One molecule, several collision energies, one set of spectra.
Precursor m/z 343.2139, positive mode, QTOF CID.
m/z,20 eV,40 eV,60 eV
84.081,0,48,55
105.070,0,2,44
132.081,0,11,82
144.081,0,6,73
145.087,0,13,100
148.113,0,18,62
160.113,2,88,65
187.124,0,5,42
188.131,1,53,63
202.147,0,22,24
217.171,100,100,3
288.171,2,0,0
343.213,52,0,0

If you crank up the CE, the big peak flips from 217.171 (C14H21N2+) to 145.087 (C10H11N+).
Question: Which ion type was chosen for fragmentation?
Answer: [M+H]+
Question: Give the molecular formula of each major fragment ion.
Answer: 217.171 C14H21N2+; 202.147 C13H18N2+; 188.131 C12H16N2+; 187.124 C12H15N2+; 160.113 C11H14N+; 148.113 C10H14N+; 145.087 C10H11N+; 144.081 C10H10N+
Question: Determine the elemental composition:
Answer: C19H26N4O2
Question: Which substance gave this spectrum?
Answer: 2-[4-(2,5-dimethylphenyl)piperazin-1-yl]-N-(3-methyl-1,2-oxazol-5-yl)propanamide
Question: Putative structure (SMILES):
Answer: Cc1ccc(C)c(N2CCN(C(C)C(=O)Nc3cc(C)no3)CC2)c1
